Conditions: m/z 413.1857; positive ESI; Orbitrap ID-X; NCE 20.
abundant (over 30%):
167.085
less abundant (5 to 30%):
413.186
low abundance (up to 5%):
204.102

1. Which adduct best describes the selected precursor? [M+H]+
2. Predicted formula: C26H24N2O3
3. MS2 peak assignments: 204.102 C12H14NO2+; 167.085 C13H11+
4. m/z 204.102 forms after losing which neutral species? C14H11NO
5. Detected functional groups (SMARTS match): lactone; urea; benzene ring; piperidine
6. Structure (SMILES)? O=C1OC2(CCN(C(=O)NC(c3ccccc3)c3ccccc3)CC2)c2ccccc21
